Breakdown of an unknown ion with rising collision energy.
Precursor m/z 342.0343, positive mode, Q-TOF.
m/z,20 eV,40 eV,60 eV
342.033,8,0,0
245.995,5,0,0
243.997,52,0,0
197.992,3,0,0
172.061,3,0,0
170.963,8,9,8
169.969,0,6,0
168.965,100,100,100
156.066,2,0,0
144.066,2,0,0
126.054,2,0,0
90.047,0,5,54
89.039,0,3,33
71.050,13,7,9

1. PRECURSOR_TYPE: [M+H]+
2. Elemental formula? C14H16BrNO4
3. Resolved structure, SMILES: O=C(O)CN(Cc1cccc(Br)c1)C(=O)C1CCCO1
4. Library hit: 2-{N-[(3-bromophenyl)methyl]-1-(oxolan-2-yl)formamido}acetic acid
